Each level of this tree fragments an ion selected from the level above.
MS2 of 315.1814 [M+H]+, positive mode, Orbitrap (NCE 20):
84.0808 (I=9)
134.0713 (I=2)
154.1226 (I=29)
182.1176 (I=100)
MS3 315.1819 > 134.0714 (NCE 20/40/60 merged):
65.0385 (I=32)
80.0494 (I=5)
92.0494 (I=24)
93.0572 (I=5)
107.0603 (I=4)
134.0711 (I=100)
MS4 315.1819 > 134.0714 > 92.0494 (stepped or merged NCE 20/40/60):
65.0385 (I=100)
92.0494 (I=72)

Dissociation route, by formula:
C17H23N4O2+ -(C10H15NO2)-> C7H8N3+ -(CH2N2)-> C6H6N+
1. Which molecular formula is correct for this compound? C17H22N4O2
2. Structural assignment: CCCC(=O)N1CCCCC1C(=O)Nc1nc2ccccc2[nH]1
